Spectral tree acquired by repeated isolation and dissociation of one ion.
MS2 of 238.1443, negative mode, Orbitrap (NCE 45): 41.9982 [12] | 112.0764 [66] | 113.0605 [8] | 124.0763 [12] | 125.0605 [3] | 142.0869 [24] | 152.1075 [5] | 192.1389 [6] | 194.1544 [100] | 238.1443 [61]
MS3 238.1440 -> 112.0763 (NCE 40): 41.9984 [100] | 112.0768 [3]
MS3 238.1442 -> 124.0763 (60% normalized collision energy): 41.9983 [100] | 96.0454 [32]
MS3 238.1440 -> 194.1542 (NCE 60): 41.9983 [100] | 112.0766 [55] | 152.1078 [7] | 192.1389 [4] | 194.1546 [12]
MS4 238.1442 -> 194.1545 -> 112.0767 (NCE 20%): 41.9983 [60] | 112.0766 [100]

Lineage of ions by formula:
C13H20NO3- -(C7H10O2)-> C6H10NO-
C13H20NO3- -(C6H10O2)-> C7H10NO-
C13H20NO3- -(CO2)-> C12H20NO- -(C6H10)-> C6H10NO-
- Which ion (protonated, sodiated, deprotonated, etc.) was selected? [M-H]-
- Chemical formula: C13H21NO3
- Top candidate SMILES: O=C(O)C1CCC(NC(=O)C2CCCC2)CC1
